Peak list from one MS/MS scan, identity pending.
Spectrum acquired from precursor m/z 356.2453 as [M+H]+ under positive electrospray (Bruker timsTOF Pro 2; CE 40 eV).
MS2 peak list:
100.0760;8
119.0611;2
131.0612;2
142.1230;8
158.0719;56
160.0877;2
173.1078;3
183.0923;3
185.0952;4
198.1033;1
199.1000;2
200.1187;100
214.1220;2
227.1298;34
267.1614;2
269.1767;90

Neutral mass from [M+H]+: 356.2453 - 1.0073 = 355.2380 Da.
Candidates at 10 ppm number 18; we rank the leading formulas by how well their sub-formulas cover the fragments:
C20H29N5O +2.3 ppm, 100%
C18H34N3O2P -2.4 ppm, 46%
C12H33N7O3S +4.1 ppm, 46%
C19H34ClN3O -2.9 ppm, 45%
C19H33NO5 +6.1 ppm, 45%
Preferred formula C20H29N5O -- +2.3 ppm, RDBE 9, strongest fragment support.
What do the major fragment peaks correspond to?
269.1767 C16H21N4+, loss of morpholine (C4H9NO)
227.1298 C13H15N4+, loss of C7H15NO
200.1187 C12H14N3+, loss of C8H16N2O
183.0923 C12H11N2+, loss of C8H19N3O
158.0719 C9H8N3+, loss of C11H22N2O
142.1230 C8H16NO+, loss of C12H14N4
100.0760 C5H10NO+, loss of C15H20N4; methylene-morpholinium
Fragmentation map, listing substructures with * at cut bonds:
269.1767 *CC(C)CNc1nc2ccccc2nc1N1CCCC1
227.1298 *CNc1nc2ccccc2nc1N1CCCC1
200.1187 *c1nc2ccccc2nc1N1CCCC1
158.0719 *CNc1nc2ccccc2nc1*
The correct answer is N-[2-methyl-3-(morpholin-4-yl)propyl]-3-(pyrrolidin-1-yl)quinoxalin-2-amine, C20H29N5O, SMILES CC(CNc1nc2ccccc2nc1N1CCCC1)CN1CCOCC1.
Any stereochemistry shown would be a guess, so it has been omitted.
